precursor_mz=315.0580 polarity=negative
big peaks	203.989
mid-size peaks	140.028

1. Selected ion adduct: [M-H]-
2. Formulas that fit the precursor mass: C13H17ClN2O3S (+1.4 ppm), C11H19ClFO5P (+3.2 ppm), C10H15ClF6O2 (-3.8 ppm), C10H16F3N2O2PS (+9.7 ppm); 78 CHNOPSFCl formulas within 10 ppm
3. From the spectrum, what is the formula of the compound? C13H17ClN2O3S
4. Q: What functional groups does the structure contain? lactam; sulfonamide; benzene ring; aryl chloride
5. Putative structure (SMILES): Cc1c(Cl)cccc1S(=O)(=O)NCC1(C)CCC(=O)N1
6. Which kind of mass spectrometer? Bruker timsTOF Pro 2
7. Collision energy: 40 eV
8. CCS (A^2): 170.5
